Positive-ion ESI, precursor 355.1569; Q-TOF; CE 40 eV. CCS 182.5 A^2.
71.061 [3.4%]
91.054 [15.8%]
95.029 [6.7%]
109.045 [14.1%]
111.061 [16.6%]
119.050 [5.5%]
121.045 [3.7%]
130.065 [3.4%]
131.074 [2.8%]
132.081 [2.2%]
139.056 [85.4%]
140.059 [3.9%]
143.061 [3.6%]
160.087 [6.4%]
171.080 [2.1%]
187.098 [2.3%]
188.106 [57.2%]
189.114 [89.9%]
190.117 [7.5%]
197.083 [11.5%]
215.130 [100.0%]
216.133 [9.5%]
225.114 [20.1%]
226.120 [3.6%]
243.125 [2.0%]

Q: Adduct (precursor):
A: [M+H]+
Q: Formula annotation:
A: C19H19FN4O2
Q: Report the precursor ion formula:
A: C19H20FN4O2+
Q: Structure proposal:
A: CCc1nc(-c2ccccc2NC(=O)C(C)Oc2ccccc2F)n[nH]1
